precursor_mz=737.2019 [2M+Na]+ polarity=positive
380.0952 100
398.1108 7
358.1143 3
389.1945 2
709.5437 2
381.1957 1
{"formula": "C16H23NO4S2", "instrument": "Bruker timsTOF Pro 2", "collision_energy": "20 eV", "ccs": "271.8"}
